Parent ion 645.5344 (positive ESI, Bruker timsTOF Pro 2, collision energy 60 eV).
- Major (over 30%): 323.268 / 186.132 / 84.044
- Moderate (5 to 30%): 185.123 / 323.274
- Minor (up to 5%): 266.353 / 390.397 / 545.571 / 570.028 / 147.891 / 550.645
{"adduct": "[2M+H]+", "neutral_mass": "322.2620", "formula": "C19H34N2O2", "fragments": "323.268 C19H35N2O2+; 84.044 C4H6NO+", "smiles": "CC(CCC1CCCCC1)NC1CCC(=O)NC1C1CCCO1"}
